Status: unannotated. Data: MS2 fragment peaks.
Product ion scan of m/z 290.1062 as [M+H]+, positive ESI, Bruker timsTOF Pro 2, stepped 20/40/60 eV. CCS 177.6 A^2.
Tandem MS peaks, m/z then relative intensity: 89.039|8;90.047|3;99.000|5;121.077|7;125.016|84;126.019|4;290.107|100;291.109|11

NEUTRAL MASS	289.0982
FRAGMENTS	125.016 C7H6Cl+, 121.077 C7H9N2+, 89.039 C7H5+
FORMULA	C15H16ClN3O
GROUPS	amide; benzene ring; pyrazole; aryl chloride
SMILES	O=C(NCc1ccc(Cl)cc1)C1CCCc2[nH]ncc21
